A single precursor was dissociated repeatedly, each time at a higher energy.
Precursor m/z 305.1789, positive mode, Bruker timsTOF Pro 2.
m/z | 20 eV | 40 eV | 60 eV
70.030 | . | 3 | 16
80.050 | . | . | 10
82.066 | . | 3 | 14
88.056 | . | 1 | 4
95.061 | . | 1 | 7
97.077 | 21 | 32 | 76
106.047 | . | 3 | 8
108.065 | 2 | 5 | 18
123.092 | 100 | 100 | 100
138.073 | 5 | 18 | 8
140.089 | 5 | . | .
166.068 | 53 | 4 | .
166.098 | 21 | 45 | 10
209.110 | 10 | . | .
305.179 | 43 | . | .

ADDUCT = [M+H]+
FRAGMENTS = 209.110 C8H15F2N2O2+, 166.068 C6H10F2NO2+, 138.073 C5H10F2NO+, 123.092 C7H11N2+, 97.077 C5H9N2+, 82.066 C5H8N+, 70.030 C3H4NO+
FORMULA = C13H22F2N4O2
SMILES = N(CCOC)(CC(F)F)C(=O)NC(C)c1cn(C)nc1C
